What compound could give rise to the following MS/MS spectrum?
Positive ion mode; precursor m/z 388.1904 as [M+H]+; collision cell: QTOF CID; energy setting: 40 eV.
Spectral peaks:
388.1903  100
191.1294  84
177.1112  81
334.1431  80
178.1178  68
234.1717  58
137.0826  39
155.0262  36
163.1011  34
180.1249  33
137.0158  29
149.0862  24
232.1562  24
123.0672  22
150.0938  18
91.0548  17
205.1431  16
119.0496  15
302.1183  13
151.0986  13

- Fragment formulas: 334.1431 C16H21ClN5O+; 234.1717 C12H20N5+; 232.1562 C12H18N5+; 191.1294 C10H15N4+; 180.1249 C8H14N5+; 155.0262 C8H8ClO+; 137.0826 C6H9N4+; 137.0158 C8H6Cl+
- Elemental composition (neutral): C20H26ClN5O
- SMILES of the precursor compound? n1cnc(N2CCN(C(CO)c3ccc(Cl)cc3)CC2)cc1NCC1CC1
